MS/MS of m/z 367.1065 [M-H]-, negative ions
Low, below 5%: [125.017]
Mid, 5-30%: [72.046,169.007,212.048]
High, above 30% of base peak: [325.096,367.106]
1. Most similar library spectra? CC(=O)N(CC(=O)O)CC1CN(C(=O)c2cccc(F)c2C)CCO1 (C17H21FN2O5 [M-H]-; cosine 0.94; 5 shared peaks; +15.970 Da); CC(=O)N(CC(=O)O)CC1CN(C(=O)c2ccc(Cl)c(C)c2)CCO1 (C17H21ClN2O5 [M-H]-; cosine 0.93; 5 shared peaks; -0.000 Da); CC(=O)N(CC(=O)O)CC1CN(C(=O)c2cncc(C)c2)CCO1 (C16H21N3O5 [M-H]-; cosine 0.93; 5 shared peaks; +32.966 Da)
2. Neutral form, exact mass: 368.1139
3. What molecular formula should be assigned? C17H21ClN2O5
4. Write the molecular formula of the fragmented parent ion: C17H20ClN2O5-
5. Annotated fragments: 325.096 C15H18ClN2O4-, 212.048 C10H11ClNO2-, 125.017 C7H6Cl-, 72.046 C3H6NO-
6. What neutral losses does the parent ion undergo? C2H2O (ketene) to 325.096
7. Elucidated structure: CC(=O)N(CC(=O)O)CC1CN(C(=O)c2cccc(Cl)c2C)CCO1
8. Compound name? 2-(N-{[4-(3-chloro-2-methylbenzoyl)morpholin-2-yl]methyl}acetamido)acetic acid
9. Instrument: Bruker timsTOF Pro 2
10. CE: 20/40/60 eV combined
11. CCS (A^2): 180.8
